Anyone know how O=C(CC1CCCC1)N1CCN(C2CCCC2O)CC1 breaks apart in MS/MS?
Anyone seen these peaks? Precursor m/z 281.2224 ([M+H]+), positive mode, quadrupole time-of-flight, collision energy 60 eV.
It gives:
strong (>30%): 87.0920 [C4H11N2+] 83.0858 [C6H11+] 67.0548 [C5H7+]
medium (5-30%): 85.0762 [C4H9N2+] 110.0972 [C7H12N+] 171.1501 [C9H19N2O+] 153.1388 [C9H17N2+] 125.1083 [C7H13N2+] 128.1085 [C7H14NO+] 83.0608 [C4H7N2+] 70.0656 [C4H8N+] 82.0653 [C5H8N+] 84.0811 [C5H10N+] 85.0656 [C5H9O+] 84.0682 [C4H8N2+] 65.0385 [C5H5+]
weak (<5%): 154.1227 [C9H16NO+] 96.0809 [C6H10N+] 68.0497 [C4H6N+]
